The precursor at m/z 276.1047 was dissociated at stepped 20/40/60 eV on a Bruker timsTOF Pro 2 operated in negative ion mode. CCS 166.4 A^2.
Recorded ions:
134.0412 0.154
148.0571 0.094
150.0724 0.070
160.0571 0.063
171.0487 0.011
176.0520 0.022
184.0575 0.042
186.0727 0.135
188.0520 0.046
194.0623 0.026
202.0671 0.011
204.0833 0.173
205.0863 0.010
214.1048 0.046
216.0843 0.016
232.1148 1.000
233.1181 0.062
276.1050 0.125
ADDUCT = [M-H]-
NEUTRAL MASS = 277.1114
CANDIDATE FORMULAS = C8H16FN7OS (-0.5 ppm), C15H16FNO3 (+2.0 ppm), C9H18F3NO5 (-6.2 ppm), C13H16ClN5 (+9.2 ppm); 21 CHNOPSFCl formulas within 10 ppm
FORMULA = C15H16FNO3
GROUPS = carboxylic acid; amide; benzene ring; aryl fluoride
NAME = 1-cyclobutanecarbonyl-6-fluoro-1,2,3,4-tetrahydroquinoline-3-carboxylic acid
SMILES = O=C(O)C1Cc2cc(F)ccc2N(C(=O)C2CCC2)C1
